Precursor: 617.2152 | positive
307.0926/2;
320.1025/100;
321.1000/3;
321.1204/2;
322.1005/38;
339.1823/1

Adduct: [2M+Na]+
Neutral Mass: 297.1132
Formula: C15H20ClNO3
Precursor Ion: C30H40Cl2N2NaO6+
Instrument: Bruker timsTOF Pro 2
Collision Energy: 20 eV
Ccs: 237.1
